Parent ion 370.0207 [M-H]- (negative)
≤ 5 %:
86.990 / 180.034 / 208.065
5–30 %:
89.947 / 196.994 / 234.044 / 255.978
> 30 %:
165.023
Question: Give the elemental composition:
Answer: C13H14ClN5O2S2
Question: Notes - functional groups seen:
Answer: amide; imide; aniline nitrogen; urea; thioether; benzene ring; aryl chloride
Question: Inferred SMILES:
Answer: Cc1ccc(Nc2nnc(SCCC(=O)NC(N)=O)s2)cc1Cl
Question: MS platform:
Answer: Bruker timsTOF Pro 2
Question: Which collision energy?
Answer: 40 eV
Question: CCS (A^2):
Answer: 183.5
